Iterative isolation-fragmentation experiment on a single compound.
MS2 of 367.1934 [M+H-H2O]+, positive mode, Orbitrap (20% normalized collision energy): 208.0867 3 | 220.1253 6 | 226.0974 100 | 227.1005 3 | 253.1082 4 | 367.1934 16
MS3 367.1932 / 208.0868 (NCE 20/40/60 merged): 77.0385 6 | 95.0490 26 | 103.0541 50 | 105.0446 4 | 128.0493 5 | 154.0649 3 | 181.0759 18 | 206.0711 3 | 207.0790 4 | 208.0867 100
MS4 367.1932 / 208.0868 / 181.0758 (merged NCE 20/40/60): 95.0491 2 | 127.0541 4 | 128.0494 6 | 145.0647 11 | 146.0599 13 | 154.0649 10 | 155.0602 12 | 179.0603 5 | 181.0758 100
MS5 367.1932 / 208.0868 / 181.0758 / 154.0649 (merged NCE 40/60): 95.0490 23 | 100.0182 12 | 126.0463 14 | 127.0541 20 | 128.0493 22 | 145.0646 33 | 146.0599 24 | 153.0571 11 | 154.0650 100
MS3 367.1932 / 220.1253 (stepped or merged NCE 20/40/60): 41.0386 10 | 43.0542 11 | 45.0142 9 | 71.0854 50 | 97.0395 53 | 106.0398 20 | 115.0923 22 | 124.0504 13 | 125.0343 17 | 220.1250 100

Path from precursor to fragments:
C19H24BN4O3+, minus C6H14BNO3 gives C13H10N3+, minus CHN gives C12H9N2+, minus CHN gives C11H8N+
1. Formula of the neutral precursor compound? C19H25BN4O4
2. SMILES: CC(C)CC(NC(=O)C(Cc1ccccc1)NC(=O)c1cnccn1)B(O)O
3. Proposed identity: Bortezomib
